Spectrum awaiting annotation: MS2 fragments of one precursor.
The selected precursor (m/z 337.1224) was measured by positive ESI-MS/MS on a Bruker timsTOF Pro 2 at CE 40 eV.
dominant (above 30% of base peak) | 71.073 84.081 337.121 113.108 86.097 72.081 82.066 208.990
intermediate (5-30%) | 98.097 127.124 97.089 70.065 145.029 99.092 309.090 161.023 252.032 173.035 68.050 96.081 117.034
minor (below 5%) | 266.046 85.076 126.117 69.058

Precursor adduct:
[M+H]+
Monoisotopic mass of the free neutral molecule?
336.1144
Elemental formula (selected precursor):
C16H21N2O4S+
Annotate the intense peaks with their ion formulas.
113.108 C6H13N2+; 84.081 C5H10N+; 71.073 C4H9N+
How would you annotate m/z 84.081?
C5H10N+
Formula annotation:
C16H20N2O4S
Unsaturation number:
8
Write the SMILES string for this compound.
CCN1CCCN(S(=O)(=O)c2ccc3oc(=O)ccc3c2)CC1
